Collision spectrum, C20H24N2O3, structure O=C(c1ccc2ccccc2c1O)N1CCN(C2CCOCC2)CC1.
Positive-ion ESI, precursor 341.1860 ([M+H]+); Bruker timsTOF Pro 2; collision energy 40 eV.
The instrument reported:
(171.1497,100)
(171.0444,95)
(99.0924,18)
(87.0925,16)
(143.0497,13)
(115.0546,10)
Collision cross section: 187.8
